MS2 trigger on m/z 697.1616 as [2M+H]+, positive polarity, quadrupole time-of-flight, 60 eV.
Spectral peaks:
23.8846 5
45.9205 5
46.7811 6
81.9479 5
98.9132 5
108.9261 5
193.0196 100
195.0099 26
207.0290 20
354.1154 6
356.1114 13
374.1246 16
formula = C16H16N2O5S
precursor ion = C32H33N4O10S2+
smiles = c1(NC(=O)c2cnc(C3CCCO3)s2)ccc(C(=O)O)c(OC)c1
name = 2-methoxy-4-[2-(oxolan-2-yl)-1,3-thiazole-5-amido]benzoic acid
